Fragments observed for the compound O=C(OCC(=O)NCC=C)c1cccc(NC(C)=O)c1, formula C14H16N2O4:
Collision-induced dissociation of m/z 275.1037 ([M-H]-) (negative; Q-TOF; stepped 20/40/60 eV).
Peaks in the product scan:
| m/z | rel. int. |
|---|---|
| 90.034 | 4 |
| 92.050 | 13 |
| 133.054 | 6 |
| 134.062 | 65 |
| 136.040 | 4 |
| 175.088 | 2 |
| 178.051 | 100 |
| 217.098 | 6 |
| 275.105 | 5 |
Ion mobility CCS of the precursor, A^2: 161.7
